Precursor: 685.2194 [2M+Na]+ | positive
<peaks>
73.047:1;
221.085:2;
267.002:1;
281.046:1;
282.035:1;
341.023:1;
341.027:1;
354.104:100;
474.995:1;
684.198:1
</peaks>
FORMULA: C14H16F3N3O3
SMILES: NC(=O)C1CCCN(C(=O)Cn2cc(C(F)(F)F)ccc2=O)C1
NAME: 1-{2-[2-oxo-5-(trifluoromethyl)-1,2-dihydropyridin-1-yl]acetyl}piperidine-3-carboxamide
INSTRUMENT: Bruker timsTOF Pro 2
COLLISION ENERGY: stepped 20/40/60 eV
CCS: 242.5
